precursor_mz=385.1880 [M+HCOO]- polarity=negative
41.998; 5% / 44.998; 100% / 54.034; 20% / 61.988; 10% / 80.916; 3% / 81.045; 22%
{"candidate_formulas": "C19H24N4O2 (-0.4 ppm), C11H28N6O4S (+1.5 ppm), C14H25ClN8 (+2.1 ppm), C12H24N10S (-2.4 ppm), C16H30F2O3S (+4.2 ppm); 18 CHNOPSFCl formulas within 5 ppm", "formula": "C19H24N4O2", "fragments": "54.034 C3H4N-; 41.998 CNO-", "diagnostic_ions": "41.998 = cyanate", "groups": "amide; benzene ring; pyrazole", "smiles": "CC(C)CC(=O)N1CCc2cc(CNC(=O)c3ccnn3C)ccc21", "name": "1-METHYL-N-{[1-(3-METHYLBUTANOYL)-2,3-DIHYDRO-1H-INDOL-5-YL]METHYL}-1H-PYRAZOLE-5-CARBOXAMIDE", "instrument": "Orbitrap ID-X", "collision_energy": "60% (normalized)"}
